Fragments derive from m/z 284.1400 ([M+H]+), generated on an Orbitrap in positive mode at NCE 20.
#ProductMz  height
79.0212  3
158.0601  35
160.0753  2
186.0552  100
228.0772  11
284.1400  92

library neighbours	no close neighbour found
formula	C16H17N3O2
smiles	CC(C)Cc1noc(-c2cc3ccccc3c(=O)n2C)n1
